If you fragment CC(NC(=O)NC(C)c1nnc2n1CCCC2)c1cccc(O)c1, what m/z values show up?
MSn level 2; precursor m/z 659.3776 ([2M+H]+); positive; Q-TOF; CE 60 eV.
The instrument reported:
m/z 193.109  100 | 167.130  94 | 150.103  71 | 124.087  52 | 330.193  31 | 210.136  10 | 121.065  3.
Collision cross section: 239.4
